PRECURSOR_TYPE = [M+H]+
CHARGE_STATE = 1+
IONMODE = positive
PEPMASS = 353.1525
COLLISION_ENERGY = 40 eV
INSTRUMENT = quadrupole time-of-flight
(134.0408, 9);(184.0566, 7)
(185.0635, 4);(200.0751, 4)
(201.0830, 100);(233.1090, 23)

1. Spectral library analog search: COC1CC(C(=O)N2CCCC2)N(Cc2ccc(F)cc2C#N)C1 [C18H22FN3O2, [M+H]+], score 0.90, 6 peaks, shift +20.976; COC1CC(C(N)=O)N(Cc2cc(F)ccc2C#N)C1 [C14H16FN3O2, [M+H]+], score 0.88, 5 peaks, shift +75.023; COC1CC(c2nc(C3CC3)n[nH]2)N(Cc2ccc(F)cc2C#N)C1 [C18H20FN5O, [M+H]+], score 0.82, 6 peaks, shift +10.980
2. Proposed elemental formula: C18H17FN6O
3. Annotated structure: COC1CC(c2nnc3cnccn23)N(Cc2cc(F)ccc2C#N)C1
